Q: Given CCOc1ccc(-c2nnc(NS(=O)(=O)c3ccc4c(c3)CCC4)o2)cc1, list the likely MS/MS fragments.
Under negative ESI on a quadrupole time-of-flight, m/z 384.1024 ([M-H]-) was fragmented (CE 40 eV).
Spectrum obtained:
{"MZ": [104.027,117.071,181.033,203.071,221.040], "height": [3,7,68,6,100], "ann": ["","C9H9-","C9H9O2S-","",""]}
CCS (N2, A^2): 201.1
